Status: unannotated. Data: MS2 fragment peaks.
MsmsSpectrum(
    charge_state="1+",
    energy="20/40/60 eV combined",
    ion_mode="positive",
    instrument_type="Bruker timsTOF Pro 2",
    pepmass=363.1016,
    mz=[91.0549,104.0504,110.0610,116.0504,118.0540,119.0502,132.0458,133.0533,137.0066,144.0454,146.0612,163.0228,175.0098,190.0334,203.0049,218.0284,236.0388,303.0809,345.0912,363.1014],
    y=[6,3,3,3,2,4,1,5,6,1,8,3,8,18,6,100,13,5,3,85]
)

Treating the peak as [M+H]+ leaves a neutral of 363.1016 - 1.0073 = 362.0943 Da.
Taking C17H18N2O5S from the 125 candidates at 10 ppm (+1.9 ppm error, RDBE 10).
Diagnostic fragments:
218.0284 C11H8NO2S+, loss of C6H11NO3
203.0049 C10H5NO2S+, loss of C7H14NO3
190.0334 C10H8NOS+, loss of C7H11NO4
175.0098 C9H5NOS+, loss of C8H14NO4
91.0549 C7H7+, loss of C10H12N2O5S
Bond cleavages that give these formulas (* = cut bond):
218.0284 *C(=O)c1csc(-c2ccccc2OC)n1
203.0049 *Oc1ccccc1-c1nc(C(*)=O)cs1
190.0334 *c1csc(-c2ccccc2OC)n1
175.0098 *Oc1ccccc1-c1nc(*)cs1
Best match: COc1ccccc1-c1nc(C(=O)N2CCOC(CC(=O)O)C2)cs1 [C17H18N2O5S]
